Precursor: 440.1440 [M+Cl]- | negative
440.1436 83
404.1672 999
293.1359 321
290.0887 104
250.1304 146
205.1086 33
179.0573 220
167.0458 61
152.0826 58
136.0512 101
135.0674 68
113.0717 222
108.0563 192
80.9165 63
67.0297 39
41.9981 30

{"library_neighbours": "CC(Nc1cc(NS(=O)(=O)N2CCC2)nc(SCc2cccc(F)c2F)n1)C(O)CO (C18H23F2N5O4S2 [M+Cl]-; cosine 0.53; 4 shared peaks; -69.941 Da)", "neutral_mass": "405.1761", "formula": "C17H23N7O5", "fragments": "404.1672 C17H22N7O5-, 293.1359 C12H17N6O3-, 290.0887 C12H12N5O4-, 250.1304 C11H16N5O2-, 179.0573 C7H7N4O2-, 136.0512 C6H6N3O-, 113.0717 C5H9N2O-, 108.0563 C5H6N3-", "neutral_losses": "ClH (hydrogen chloride) to 404.1672", "groups": "amide; imide; urea; pyrrolidine; imidazole", "smiles": "CN1C(=O)CC(C(=O)NC(Cc2cnc[nH]2)C(=O)N2CCCC2C(N)=O)NC1=O", "name": "Taltirelin", "instrument": "Orbitrap ID-X", "collision_energy": "stepped or merged NCE 15/20/60"}
